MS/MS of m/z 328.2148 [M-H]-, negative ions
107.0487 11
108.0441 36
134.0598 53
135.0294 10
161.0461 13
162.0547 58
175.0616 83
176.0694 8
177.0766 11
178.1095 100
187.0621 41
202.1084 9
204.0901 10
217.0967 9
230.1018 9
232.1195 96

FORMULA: C18H27N5O
FRAGMENTS: 232.1195 C11H14N5O-, 187.0621 C9H7N4O-, 178.1095 C8H12N5-, 175.0616 C8H7N4O-, 162.0547 C7H6N4O-
SMILES: O=C(Nc1cnc(N2CCNCC2)nc1)C1CC2(CCCCC2)C1
INSTRUMENT: Bruker timsTOF Pro 2
COLLISION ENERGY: 60 eV
CCS: 196.5
